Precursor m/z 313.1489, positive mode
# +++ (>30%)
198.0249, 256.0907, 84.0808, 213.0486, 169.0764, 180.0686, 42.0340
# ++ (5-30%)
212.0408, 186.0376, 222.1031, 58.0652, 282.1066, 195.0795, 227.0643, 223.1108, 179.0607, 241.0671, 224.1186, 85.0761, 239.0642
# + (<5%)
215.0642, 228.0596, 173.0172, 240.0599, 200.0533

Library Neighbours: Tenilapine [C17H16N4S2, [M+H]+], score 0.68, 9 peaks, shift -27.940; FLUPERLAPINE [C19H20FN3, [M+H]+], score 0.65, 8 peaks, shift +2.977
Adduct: [M+H]+
Formula: C17H20N4S
Class: Organoheterocyclic compounds / Benzodiazepines
Name: olanzapine
Smiles: C1CN(C2=Nc3ccccc3Nc3sc(C)cc32)CCN1C
Instrument: Orbitrap ID-X
Collision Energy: NCE 60%
